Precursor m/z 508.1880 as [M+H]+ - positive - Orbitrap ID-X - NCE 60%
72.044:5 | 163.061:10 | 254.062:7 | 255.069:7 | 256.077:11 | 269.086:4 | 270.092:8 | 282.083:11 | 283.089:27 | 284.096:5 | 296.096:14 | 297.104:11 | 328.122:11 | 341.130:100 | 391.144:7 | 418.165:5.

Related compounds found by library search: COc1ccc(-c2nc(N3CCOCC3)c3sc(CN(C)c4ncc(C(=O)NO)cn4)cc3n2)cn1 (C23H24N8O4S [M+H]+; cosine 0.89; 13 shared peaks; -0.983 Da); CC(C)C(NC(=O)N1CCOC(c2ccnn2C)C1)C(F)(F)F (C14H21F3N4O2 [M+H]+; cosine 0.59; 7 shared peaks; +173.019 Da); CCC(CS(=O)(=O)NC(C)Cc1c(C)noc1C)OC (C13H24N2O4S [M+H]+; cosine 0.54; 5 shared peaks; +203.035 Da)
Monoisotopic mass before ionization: 507.1801
Candidate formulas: C23H25N9O3S (+1.2 ppm), C16H29ClF3N7O6 (-2.5 ppm), C20H31FN3O9P (+5.0 ppm); 167 CHNOPSFCl formulas within 5 ppm
Top-ranked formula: C23H25N9O3S
Major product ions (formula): 391.144 C19H19N8S+; 328.122 C16H18N5OS+; 296.096 C15H14N5S+; 255.069 C13H11N4S+; 163.061 C7H7N4O+
Tentative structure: CNc1ccc(-c2nc(N3CCOCC3)c3sc(CN(C)c4ncc(C(=O)NO)cn4)cc3n2)cn1
